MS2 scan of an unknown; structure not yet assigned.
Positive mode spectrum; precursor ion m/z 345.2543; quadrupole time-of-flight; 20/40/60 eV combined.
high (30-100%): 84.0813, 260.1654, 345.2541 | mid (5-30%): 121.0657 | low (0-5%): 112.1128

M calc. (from [M+H]+): 345.2543 - 1.0073 = 344.2470 Da
Of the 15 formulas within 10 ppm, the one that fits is C21H32N2O2 (+1.9 ppm, RDBE 7).
Fragment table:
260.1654 C16H22NO2+, loss of piperidine (C5H11N)
121.0657 C8H9O+, loss of C13H24N2O; methoxybenzyl
84.0813 C5H10N+, loss of C16H23NO2; tetrahydropyridinium (piperidine type)
Formula C21H32N2O2 - structure COc1ccc(CC(=O)N2CCCCC2CCN2CCCCC2)cc1.
